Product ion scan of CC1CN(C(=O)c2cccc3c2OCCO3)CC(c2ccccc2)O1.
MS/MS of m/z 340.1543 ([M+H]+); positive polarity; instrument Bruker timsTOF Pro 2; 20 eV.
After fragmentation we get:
[163.039:1.00] <C9H7O3+>; [340.155:0.76] <C20H22NO4+>; [322.145:0.16] <C20H20NO3+>; [239.107:0.15]; [160.113:0.09] <C11H14N+>
